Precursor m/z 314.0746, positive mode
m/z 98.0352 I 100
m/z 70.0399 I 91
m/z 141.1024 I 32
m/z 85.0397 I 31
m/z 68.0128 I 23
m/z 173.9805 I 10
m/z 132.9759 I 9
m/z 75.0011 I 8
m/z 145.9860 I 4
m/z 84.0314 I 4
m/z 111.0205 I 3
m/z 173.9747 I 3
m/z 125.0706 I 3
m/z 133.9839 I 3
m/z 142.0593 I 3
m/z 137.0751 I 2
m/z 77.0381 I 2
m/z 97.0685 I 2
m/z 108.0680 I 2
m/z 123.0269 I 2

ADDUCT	[M+H]+
FORMULA	C11H15N5O2S2
FRAGMENTS	141.1024 C7H13N2O+; 85.0397 C3H5N2O+; 68.0128 C3H2NO+
NAME	2-[(5-amino-1,3,4-thiadiazol-2-yl)sulfanyl]-N-(3-tert-butyl-1,2-oxazol-5-yl)acetamide
SMILES	CC(C)(C)c1cc(NC(=O)CSc2nnc(N)s2)on1
INSTRUMENT	Bruker timsTOF Pro 2
COLLISION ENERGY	60 eV
CCS	175.6
